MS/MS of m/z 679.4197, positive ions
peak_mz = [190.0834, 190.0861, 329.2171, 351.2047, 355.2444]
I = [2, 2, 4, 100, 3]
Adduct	[2M+Na]+
Formula	C20H28N2O2
Groups	amide, benzene ring, pyrrolidine
Smiles	O=C(c1cccc(C(=O)N2CCCC2C2CCCC2)c1)N(C)CC
Instrument	Bruker timsTOF Pro 2
Collision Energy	60 eV
Ccs	264.3
